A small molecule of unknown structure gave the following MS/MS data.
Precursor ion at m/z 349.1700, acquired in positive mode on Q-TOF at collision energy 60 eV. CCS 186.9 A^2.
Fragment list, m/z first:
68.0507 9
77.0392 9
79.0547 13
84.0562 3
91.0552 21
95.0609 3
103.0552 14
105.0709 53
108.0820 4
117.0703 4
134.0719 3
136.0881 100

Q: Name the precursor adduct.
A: [M+H]+
Q: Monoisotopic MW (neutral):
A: 348.1620
Q: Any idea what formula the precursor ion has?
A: C17H25N4O2S+
Q: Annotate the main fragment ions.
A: 136.0881 C7H10N3+; 105.0709 C8H9+; 103.0552 C8H7+; 91.0552 C7H7+; 77.0392 C6H5+
Q: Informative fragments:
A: 91.0552 = benzyl/tropylium, 77.0392 = phenyl
Q: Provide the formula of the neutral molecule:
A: C17H24N4O2S
Q: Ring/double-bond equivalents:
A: 8
Q: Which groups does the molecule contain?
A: sulfonamide, benzene ring
Q: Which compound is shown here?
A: 3,4-diethyl-N-{2-methyl-5H,6H,7H,8H-[1,2,4]triazolo[1,5-a]pyridin-8-yl}benzene-1-sulfonamide
Q: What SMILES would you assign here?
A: CCc1ccc(S(=O)(=O)NC2CCCn3nc(C)nc32)cc1CC
